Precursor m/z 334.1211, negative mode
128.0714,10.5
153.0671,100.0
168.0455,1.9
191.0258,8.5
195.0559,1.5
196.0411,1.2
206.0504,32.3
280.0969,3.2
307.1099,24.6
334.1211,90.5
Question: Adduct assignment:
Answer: [M-H]-
Question: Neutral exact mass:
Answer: 335.1281
Question: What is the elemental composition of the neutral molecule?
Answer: C16H18FN3O4
Question: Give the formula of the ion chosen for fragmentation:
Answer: C16H17FN3O4-
Question: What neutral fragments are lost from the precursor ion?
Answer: CHN (hydrogen cyanide) to 307.1099
Question: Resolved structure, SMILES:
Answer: COc1ccc(C(=O)NCc2nnc(C3CCCOC3)o2)cc1F
Question: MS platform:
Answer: Bruker timsTOF Pro 2
Question: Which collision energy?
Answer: 20 eV
Question: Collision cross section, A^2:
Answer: 186.8
